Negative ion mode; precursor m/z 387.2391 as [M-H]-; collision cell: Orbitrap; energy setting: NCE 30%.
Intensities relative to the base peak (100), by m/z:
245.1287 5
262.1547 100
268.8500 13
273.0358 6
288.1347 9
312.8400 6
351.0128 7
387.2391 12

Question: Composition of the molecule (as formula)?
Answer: C21H32N4O3
Question: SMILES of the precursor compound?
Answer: CC(C)(C)C(=O)Nc1ccc(C(=O)NCCNC(=O)NC2CCCCC2)cc1
